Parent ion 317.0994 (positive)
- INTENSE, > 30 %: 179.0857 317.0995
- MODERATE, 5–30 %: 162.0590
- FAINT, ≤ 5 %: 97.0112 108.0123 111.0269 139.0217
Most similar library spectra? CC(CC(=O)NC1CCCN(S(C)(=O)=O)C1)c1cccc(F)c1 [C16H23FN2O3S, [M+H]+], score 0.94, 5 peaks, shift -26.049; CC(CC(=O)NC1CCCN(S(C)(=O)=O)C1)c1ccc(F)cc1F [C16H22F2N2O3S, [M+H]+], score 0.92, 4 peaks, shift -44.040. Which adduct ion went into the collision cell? [M+H]+. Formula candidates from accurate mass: C11H20ClF2N2O2P (+0.7 ppm), C13H20N2O3S2 (+1.9 ppm), C15H18F2O3S (-7.4 ppm); 62 CHNOPSFCl formulas within 10 ppm. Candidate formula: C13H20N2O3S2. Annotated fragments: 179.0857 C6H15N2O2S+; 162.0590 C6H12NO2S+; 111.0269 C6H7S+. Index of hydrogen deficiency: 5. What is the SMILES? CS(=O)(=O)N1CCCC1CNC(=O)CCc1ccsc1. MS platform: Bruker timsTOF Pro 2. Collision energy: 20 eV. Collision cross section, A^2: 168.4.
